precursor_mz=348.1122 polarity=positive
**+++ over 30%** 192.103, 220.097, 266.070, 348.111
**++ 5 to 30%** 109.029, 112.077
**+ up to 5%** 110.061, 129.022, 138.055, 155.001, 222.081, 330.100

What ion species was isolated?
[M+H]+
Which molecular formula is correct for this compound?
C17H18ClN3O3
Inferred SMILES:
Cc1ccc(C(=O)N2CCC(C(=O)Nc3ccc(Cl)cn3)CC2)o1
MS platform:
Bruker timsTOF Pro 2
CE:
20 eV
CCS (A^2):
175.4
